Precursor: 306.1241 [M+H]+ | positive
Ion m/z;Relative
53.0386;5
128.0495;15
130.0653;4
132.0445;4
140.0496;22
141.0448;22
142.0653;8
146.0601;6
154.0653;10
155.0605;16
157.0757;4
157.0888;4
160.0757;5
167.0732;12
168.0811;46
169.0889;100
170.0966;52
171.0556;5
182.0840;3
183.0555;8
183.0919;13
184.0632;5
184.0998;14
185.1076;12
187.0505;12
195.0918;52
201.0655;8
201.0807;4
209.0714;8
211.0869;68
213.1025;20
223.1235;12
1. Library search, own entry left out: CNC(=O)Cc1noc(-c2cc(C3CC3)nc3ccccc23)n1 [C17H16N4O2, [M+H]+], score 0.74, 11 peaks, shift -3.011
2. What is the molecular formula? C18H15N3O2
3. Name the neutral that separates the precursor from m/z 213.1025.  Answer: C5H3NO
4. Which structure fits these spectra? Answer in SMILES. O=C(NN=Cc1ccoc1)c1cc(C2CC2)nc2ccccc12
5. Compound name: 2-cyclopropyl-N'-(3-furylmethylene)quinoline-4-carbohydrazide
6. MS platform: Orbitrap ID-X
7. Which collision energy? 60% (normalized)
